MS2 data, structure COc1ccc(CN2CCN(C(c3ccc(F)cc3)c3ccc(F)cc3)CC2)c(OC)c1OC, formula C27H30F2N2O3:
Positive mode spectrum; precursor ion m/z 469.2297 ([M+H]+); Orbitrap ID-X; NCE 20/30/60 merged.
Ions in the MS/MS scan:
high (above 30% of base peak): 166.063 [C9H10O3+]	181.086 [C10H13O3+]	203.067 [C13H9F2+]. mid (5-30%): 136.052 [C8H8O2+]	183.061 [C13H8F+]. low (below 5%): 91.054 [C7H7+]	151.039 [C8H7O3+]	165.055 [C9H9O3+]	201.052 [C13H7F2+].
